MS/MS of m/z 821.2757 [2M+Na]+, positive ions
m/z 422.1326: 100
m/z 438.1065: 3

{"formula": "C20H21N3O6", "fragments": "422.1326 C20H21N3NaO6+", "instrument": "Bruker timsTOF Pro 2", "collision_energy": "40 eV", "ccs": "269.3"}
